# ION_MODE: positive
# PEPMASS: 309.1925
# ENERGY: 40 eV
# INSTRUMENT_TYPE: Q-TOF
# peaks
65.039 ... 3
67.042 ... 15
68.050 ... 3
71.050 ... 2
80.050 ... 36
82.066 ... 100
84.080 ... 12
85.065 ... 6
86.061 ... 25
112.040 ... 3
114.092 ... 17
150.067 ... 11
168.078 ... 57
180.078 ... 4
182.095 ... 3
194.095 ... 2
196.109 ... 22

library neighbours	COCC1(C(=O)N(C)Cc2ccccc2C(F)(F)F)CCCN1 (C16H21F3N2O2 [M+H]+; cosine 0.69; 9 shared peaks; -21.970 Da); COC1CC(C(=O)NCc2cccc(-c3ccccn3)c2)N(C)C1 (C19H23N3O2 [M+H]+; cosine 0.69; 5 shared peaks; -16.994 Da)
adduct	[M+H]+
neutral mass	308.1848
candidate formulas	C15H24N4O3 (+1.2 ppm), C9H25N8O2P (+4.6 ppm), C13H21FN8 (-6.8 ppm), C13H23F3N4O (+9.2 ppm), C15H29FO3S (+10.0 ppm); 16 CHNOPSFCl formulas within 10 ppm
formula	C15H24N4O3
diagnostic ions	84.080 = tetrahydropyridinium (piperidine type)
smiles	CCOC(=O)c1cnc(N(C)C2CCN(OC)CC2)nc1C
name	ethyl 2-[(1-methoxypiperidin-4-yl)(methyl)amino]-4-methylpyrimidine-5-carboxylate
